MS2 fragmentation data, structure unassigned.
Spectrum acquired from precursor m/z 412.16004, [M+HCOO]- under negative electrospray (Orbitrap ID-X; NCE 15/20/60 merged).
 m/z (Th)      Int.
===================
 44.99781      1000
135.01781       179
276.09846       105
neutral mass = 367.1620
precursor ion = C18H21F3N5O3-
formula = C17H20F3N5O
rdbe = 9
groups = amide; piperidine; pyrazole; trifluoromethyl
smiles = O=C(c1cnn2c1CCCC2)N1CCC(n2ccc(C(F)(F)F)n2)CC1
